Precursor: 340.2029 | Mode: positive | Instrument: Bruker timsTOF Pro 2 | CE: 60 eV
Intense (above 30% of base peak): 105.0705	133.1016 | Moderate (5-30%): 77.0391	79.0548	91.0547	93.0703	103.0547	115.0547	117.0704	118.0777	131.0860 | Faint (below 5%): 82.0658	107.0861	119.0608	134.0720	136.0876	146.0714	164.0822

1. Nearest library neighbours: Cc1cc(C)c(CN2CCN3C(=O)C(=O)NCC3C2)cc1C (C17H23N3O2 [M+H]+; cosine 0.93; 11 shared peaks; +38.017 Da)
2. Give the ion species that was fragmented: [M+H]+
3. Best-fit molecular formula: C20H25N3O2
4. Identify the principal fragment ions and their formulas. 133.1016 C10H13+, 131.0860 C10H11+, 118.0777 C9H10+, 117.0704 C9H9+, 115.0547 C9H7+, 105.0705 C8H9+, 91.0547 C7H7+, 77.0391 C6H5+
5. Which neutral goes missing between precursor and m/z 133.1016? C10H13N3O2
6. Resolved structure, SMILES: Cc1cc(CNc2cc(-c3ccoc3C)nn2CCO)c(C)cc1C
7. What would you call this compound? 2-[3-(2-methylfuran-3-yl)-5-{[(2,4,5-trimethylphenyl)methyl]amino}-1H-pyrazol-1-yl]ethan-1-ol
